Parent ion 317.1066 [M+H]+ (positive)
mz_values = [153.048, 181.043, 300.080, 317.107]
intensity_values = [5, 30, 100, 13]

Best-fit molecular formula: C15H16N4O2S. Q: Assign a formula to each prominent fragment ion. 300.080 C15H14N3O2S+, 181.043 C8H9N2OS+, 153.048 C7H9N2S+. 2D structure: Cc1cc(C)nc(SCC(=O)Nc2oc(C)c(C)c2C#N)n1. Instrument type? Orbitrap ID-X. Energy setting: NCE 15%.
